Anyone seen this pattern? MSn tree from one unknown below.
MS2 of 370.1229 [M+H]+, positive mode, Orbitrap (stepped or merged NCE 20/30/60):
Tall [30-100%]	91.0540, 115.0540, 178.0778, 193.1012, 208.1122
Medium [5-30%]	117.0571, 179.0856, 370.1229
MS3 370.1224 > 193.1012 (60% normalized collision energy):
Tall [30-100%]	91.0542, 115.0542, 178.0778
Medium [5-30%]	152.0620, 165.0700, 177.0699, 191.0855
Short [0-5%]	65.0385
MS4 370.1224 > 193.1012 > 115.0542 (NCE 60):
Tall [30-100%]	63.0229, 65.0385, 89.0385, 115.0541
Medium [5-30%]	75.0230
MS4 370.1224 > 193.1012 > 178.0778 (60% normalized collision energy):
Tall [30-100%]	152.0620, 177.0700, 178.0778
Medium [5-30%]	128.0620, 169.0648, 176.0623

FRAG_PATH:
C19H20N3O3S+ -(C4H7N3O3S)-> C15H13+ -(C6H6)-> C9H7+
C19H20N3O3S+ -(C4H7N3O3S)-> C15H13+ -(CH3)-> C14H10+
Deduce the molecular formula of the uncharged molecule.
C19H19N3O3S
Report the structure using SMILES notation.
Cc1onc(N)c1S(=O)(=O)N1Cc2ccccc2C(c2ccccc2)C1
